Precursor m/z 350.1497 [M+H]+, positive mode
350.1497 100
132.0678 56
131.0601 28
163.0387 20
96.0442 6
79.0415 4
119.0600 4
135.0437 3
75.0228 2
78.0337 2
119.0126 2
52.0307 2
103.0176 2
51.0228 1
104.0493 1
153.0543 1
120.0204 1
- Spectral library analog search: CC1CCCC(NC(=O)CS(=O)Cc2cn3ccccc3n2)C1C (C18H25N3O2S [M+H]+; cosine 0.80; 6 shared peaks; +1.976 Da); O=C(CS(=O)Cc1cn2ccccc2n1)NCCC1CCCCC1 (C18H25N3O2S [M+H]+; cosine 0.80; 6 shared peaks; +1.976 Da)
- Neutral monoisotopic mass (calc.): 349.1426
- Which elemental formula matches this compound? C20H19N3O3
- Fragment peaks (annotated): 163.0387 C9H7O3+, 132.0678 C8H8N2+, 131.0601 C8H7N2+
- Compound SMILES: C(=O)(OC)c1ccc(C(=O)N(Cc2cnc3ccccn23)C2CC2)cc1
- MS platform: Orbitrap ID-X, MSn scans merged into one pseudo-MS2
- Collision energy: stepped or merged NCE 20/40/45/60
